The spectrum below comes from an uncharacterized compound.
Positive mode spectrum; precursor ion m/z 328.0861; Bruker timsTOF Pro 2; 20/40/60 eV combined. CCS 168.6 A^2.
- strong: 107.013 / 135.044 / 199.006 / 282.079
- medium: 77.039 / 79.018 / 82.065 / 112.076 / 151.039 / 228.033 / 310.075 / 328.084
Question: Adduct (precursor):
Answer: [M+H]+
Question: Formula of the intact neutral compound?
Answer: C14H17NO6S
Question: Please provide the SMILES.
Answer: O=C(O)C1CCN(S(=O)(=O)c2ccc3c(c2)OCCO3)CC1
